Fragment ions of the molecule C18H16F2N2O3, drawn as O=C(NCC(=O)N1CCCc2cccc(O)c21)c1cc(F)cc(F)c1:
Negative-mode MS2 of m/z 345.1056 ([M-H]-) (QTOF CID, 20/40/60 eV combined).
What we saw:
# INTENSE (over 30%)
196.0217 [C9H4F2NO2-]	148.0769 [C9H10NO-]
# MODERATE (5 to 30%)
152.0316 [C8H4F2N-]	132.0259 [C8H3FN-]	120.0454 [C7H6NO-]	112.0193
# FAINT (up to 5%)
113.0214 [C6H3F2-]	146.0619
Collision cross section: 178.1
